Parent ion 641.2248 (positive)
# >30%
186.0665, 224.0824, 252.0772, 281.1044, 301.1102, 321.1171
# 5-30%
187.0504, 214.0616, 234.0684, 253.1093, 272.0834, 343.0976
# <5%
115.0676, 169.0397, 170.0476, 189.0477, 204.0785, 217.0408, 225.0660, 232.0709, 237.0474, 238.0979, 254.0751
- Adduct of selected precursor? [2M+H]+
- Enter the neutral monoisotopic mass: 320.1085
- So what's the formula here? C15H14F2N4O2
- Annotate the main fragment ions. 252.0772 C14H10N3O2+, 224.0824 C13H10N3O+, 186.0665 C10H8N3O+
- Rings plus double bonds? 10
- Elucidated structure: C(=O)(NCC(C)C#N)c1c[nH]nc1-c1cccc(OC(F)F)c1
- Which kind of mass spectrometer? Bruker timsTOF Pro 2
- CE: 40 eV
- CCS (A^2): 239.5
